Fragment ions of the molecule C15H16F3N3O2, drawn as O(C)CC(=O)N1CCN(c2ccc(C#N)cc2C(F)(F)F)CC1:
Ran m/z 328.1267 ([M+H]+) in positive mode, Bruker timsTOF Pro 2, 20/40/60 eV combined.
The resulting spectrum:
strong (>30%): 328.127 268.106
medium (5-30%): 197.033 225.064 254.090 170.022 253.082 285.084 205.058 256.106 70.065 142.086
weak (<5%): 152.031 177.026 193.057 199.110
